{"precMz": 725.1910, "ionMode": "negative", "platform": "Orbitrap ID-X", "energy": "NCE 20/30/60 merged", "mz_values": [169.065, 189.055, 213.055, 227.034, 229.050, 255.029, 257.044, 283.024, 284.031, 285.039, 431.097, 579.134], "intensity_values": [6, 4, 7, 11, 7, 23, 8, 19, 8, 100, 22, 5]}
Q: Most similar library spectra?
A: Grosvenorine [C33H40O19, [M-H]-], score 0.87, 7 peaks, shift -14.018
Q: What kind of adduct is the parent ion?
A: [M-H]-
Q: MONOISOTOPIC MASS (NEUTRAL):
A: 726.2007
Q: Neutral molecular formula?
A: C32H38O19
Q: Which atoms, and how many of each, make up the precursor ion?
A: C32H37O19-
Q: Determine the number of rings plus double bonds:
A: 14
Q: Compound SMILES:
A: CC1OC(Oc2cc(O)c3c(=O)c(OC4OC(CO)C(OC5OC(CO)C(O)C(O)C5O)C4O)c(-c4ccc(O)cc4)oc3c2)C(O)C(O)C1O
